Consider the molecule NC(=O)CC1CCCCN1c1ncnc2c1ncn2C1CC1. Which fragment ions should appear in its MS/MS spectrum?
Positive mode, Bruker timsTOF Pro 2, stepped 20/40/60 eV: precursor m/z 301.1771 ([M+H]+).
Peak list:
[172.0633,4%] "C8H6N5+"; [173.0718,4%]; [174.0794,7%] "C8H8N5+"; [188.0944,6%] "C9H10N5+"; [214.1097,30%] "C11H12N5+";
[242.1407,100%] "C13H16N5+"; [284.1518,9%] "C15H18N5O+"; [301.1779,59%] "C15H21N6O+"
